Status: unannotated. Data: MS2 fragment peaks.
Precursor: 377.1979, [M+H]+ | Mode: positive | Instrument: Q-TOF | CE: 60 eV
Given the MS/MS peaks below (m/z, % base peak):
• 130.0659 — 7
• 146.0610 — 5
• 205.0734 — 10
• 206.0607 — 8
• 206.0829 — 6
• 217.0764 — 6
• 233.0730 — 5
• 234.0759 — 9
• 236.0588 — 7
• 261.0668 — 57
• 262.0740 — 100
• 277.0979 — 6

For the [M+H]+ case the neutral comes to 377.1979 - 1.0073 = 376.1906 Da.
Neutral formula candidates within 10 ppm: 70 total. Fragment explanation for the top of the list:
C22H24N4O2 +1.9 ppm, 96%
C19H28ClF3N2 +3.5 ppm, 86%
C17H25ClN8 +4.1 ppm, 87%
Formula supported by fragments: C22H24N4O2, +1.9 ppm, RDBE 13.
Product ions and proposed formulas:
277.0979 C17H13N2O2+, loss of C5H12N2
262.0740 C16H10N2O2+, loss of C6H15N2
261.0668 C16H9N2O2+, loss of C6H16N2
236.0588 C14H8N2O2+, loss of C8H17N2
217.0764 C15H9N2+, loss of C7H16N2O2
Matched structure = 3-(2-methoxyphenyl)-1-phenyl-N-[(pyrrolidin-2-yl)methyl]-1H-pyrazole-4-carboxamide, C22H24N4O2, COc1ccccc1-c1nn(-c2ccccc2)cc1C(=O)NCC1CCCN1
